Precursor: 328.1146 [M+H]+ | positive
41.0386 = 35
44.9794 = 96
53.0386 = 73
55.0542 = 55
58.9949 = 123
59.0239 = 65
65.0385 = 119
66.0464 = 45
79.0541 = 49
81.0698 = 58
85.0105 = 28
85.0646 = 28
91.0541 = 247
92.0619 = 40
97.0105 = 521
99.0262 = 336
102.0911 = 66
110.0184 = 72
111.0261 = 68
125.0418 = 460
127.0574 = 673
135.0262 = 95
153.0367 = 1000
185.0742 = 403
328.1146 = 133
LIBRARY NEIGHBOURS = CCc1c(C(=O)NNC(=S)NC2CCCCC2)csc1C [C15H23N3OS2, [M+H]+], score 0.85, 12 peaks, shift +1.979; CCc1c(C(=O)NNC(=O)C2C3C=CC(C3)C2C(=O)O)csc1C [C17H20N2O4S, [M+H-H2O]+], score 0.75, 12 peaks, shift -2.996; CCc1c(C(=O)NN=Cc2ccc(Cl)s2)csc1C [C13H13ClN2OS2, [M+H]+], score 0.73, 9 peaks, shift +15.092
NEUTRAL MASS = 327.1075
CANDIDATE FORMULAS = C14H21N3O2S2 (-0.6 ppm), C9H22ClN7S2 (+2.0 ppm), C11H22NO8P (-3.0 ppm), C12H22ClNO7 (-3.5 ppm), C15H22NO3PS (+4.7 ppm); 28 CHNOPSFCl formulas within 5 ppm
FORMULA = C14H21N3O2S2
SMILES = CCc1c(C(=O)NNC(=S)NCC2CCCO2)csc1C
INSTRUMENT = Orbitrap ID-X, MSn scans merged into one pseudo-MS2
COLLISION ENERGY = merged NCE 15/20/40/60
